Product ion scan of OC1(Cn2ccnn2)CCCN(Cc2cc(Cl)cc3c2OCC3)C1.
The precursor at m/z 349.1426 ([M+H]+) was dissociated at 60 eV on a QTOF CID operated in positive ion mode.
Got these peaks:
strong (>30%): 167.0261 [C9H8ClO+] 139.0312 [C8H8Cl+] 103.0546 [C8H7+]
medium (5-30%): 132.0573 131.0495 [C9H7O+] 77.0391 [C6H5+]
weak (<5%): 102.0469 [C8H6+]
Ion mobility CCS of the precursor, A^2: 174.0
